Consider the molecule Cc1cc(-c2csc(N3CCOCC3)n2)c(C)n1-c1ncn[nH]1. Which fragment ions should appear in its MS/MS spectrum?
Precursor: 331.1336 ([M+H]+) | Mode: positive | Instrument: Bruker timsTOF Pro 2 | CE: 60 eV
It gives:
strong (>30%): 86.006 [C3H4NS+] 91.055 109.051 135.027 150.038 158.072 171.067 185.083 186.088
medium (5-30%): 117.058 118.065 130.066 149.030 162.038 [C9H8NS+] 172.074 175.099 203.039 204.049 217.056 247.090 [C13H15N2OS+]
